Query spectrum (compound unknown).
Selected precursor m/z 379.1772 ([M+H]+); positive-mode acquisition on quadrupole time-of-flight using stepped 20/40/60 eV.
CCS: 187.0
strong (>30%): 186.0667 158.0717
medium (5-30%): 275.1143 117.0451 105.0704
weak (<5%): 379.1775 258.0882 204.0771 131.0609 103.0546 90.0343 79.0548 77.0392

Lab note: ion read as [M+H]+, so M = 379.1772 - 1.0073 = 378.1699 Da.
Only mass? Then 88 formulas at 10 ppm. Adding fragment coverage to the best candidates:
C14H22N10OS +0.1 ppm, 94%
C14H27F4N2O3P +1.0 ppm, 80%
C18H23FN4O4 -1.1 ppm, 100%
C21H22N4O3 +1.9 ppm, 100%
C16H23ClN8O +4.2 ppm, 100%
Tie-break: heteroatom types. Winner C21H22N4O3 (+1.9 ppm, RDBE 13); runner-up C18H23FN4O4 needs more element kinds.
The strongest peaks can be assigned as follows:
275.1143 C13H15N4O3+, loss of C8H8
258.0882 C13H12N3O3+, loss of C8H11N
186.0667 C10H8N3O+, loss of C11H15NO2
158.0717 C9H8N3+, loss of C12H15NO3
105.0704 C8H9+, loss of C13H14N4O3
Substructures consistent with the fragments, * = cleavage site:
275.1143 *NC(=O)C(C)OC(=O)c1cccc(-c2n[nH]c(C)n2)c1
258.0882 *C(=O)C(C)OC(=O)c1cccc(-c2n[nH]c(C)n2)c1
186.0667 *C(=O)c1cccc(-c2n[nH]c(C)n2)c1
158.0717 *c1cccc(-c2n[nH]c(C)n2)c1
Hence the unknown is Cc1nc(-c2cccc(C(=O)OC(C)C(=O)NC(C)c3ccccc3)c2)n[nH]1, corresponding to C21H22N4O3.
